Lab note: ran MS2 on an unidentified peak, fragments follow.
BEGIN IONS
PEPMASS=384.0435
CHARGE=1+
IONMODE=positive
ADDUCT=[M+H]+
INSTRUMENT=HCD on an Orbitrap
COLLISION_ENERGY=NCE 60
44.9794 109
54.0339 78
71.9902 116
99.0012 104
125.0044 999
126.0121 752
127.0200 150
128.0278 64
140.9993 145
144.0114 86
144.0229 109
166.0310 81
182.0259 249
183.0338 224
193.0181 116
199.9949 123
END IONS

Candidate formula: C13H13N5O5S2. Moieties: carboxylic acid; amide; lactam; thioether; thiazole. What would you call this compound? ceftizoxime. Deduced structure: CON=C(C(=O)NC1C(=O)N2C(C(=O)O)=CCSC12)c1csc(N)n1.
